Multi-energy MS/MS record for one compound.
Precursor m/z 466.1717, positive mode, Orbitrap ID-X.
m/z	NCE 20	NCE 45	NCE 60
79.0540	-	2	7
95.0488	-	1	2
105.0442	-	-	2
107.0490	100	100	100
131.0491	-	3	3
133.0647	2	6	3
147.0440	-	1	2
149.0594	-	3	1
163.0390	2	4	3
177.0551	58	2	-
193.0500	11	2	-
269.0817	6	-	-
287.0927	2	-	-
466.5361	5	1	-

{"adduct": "[M+NH4]+", "formula": "C22H24O10", "smiles": "O=C(C=Cc1ccc(O)c(O)c1)OCc1ccccc1OC1OC(CO)C(O)C(O)C1O", "name": "populoside"}
